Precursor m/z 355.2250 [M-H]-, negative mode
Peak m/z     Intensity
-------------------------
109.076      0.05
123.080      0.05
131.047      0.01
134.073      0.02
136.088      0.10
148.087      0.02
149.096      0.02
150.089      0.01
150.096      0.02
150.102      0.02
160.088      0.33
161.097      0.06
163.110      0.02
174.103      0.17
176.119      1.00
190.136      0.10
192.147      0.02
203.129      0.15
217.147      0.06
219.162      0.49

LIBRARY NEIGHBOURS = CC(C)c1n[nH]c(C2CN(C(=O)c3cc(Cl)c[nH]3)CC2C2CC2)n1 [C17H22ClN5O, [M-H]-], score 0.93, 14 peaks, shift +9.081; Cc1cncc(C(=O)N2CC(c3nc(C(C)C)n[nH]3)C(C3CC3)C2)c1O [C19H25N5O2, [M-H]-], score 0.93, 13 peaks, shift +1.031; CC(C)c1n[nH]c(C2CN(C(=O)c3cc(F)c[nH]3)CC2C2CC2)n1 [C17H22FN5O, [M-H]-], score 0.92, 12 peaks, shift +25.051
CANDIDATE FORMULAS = C19H28N6O (-0.5 ppm), C21H31F3O (-1.2 ppm), C14H28F4N6 (+3.1 ppm), C17H35F2O3P (+8.7 ppm); 27 CHNOPSFCl formulas within 10 ppm
FORMULA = C19H28N6O
SMILES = CC(C)c1n[nH]c(C2CN(C(=O)c3cc(C(C)C)[nH]n3)CC2C2CC2)n1
INSTRUMENT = Bruker timsTOF Pro 2
COLLISION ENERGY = 60 eV
CCS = 206.4
